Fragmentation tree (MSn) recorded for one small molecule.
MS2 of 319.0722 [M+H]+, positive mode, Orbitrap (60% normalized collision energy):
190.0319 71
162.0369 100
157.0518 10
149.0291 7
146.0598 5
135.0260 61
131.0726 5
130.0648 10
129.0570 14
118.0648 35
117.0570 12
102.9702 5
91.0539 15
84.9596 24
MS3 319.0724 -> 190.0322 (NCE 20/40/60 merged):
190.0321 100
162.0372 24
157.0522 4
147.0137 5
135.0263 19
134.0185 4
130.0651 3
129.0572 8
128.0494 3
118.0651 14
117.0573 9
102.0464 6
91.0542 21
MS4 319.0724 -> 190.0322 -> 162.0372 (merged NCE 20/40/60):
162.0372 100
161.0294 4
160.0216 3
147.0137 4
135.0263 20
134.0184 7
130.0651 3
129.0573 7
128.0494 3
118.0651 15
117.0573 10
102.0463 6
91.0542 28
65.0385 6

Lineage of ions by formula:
C13H14F3N2O2S+ -(C3H6F3NO)-> C10H8NOS+ -(CO)-> C9H8NS+
{"formula": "C13H13F3N2O2S", "smiles": "Cc1ccc(-c2c[nH]cc2C(=O)NCC(O)C(F)(F)F)s1"}
